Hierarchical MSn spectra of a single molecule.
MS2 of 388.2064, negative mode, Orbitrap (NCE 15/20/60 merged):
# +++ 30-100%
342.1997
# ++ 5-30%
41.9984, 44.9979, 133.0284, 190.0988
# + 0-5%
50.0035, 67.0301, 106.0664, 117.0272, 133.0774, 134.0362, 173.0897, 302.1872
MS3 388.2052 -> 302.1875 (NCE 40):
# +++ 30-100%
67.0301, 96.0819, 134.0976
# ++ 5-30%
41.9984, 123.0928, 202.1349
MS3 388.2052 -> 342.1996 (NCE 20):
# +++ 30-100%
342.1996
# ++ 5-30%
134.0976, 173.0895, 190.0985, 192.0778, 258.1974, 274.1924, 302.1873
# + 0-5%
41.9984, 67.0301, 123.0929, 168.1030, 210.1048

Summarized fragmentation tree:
C18H28F2N3O4- -(CH4F2O2)-> C17H24N3O2-
C18H28F2N3O4- -(CH2O2)-> C17H26F2N3O2-
1. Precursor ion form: [M+HCOO]-
2. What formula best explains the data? C17H27F2N3O2
3. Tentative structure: CC(C)Cn1ncc(C(=O)NCC2(O)CCCCCC2)c1C(F)F
